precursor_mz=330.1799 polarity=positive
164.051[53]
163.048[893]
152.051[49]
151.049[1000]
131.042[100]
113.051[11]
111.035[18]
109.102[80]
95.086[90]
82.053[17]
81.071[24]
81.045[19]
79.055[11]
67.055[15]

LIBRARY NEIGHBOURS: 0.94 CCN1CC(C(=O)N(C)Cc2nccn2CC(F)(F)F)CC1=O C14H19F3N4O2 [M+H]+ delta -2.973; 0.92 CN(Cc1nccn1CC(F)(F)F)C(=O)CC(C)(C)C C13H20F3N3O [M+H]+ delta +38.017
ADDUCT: [M+H]+
NEUTRAL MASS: 329.1715
FORMULA: C16H22F3N3O
GROUPS: amide; imidazole; trifluoromethyl
SMILES: CN(Cc1nccn1CC(F)(F)F)C(=O)CC1CC2CCC1C2
NAME: 2-{bicyclo[2.2.1]heptan-2-yl}-N-methyl-N-{[1-(2,2,2-trifluoroethyl)-1H-imidazol-2-yl]methyl}acetamide
INSTRUMENT: Bruker timsTOF Pro 2
COLLISION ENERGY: 60 eV
